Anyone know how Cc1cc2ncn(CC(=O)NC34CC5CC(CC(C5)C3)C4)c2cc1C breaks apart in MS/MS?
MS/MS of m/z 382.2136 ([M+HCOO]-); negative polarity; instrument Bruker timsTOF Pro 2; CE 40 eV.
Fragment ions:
145.077,54 [C9H9N2-] 157.077,49 [C10H9N2-] 159.093,518 [C10H11N2-] 336.208,1000 [C21H26N3O-]
